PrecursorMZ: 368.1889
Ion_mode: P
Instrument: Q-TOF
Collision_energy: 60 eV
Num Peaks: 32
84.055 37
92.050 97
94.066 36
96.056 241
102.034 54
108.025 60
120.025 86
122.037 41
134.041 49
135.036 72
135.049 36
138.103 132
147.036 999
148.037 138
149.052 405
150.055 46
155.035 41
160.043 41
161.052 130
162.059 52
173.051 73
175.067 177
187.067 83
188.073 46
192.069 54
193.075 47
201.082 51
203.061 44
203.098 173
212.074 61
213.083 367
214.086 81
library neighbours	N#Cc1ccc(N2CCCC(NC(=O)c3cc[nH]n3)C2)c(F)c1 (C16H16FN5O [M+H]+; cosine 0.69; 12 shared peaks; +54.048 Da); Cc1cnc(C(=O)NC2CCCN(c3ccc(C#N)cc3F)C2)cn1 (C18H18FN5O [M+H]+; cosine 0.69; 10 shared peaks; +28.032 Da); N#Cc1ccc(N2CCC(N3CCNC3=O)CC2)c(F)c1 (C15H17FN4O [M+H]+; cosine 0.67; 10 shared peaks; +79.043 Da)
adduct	[M+H]+
formula	C20H22FN5O
fragments	213.083 C13H10FN2+; 203.098 C12H12FN2+; 175.067 C10H8FN2+; 149.052 C8H6FN2+; 147.036 C8H4FN2+
smiles	CC1CC1c1cc(NC(=O)C2CCN(c3ccc(C#N)cc3F)CC2)[nH]n1
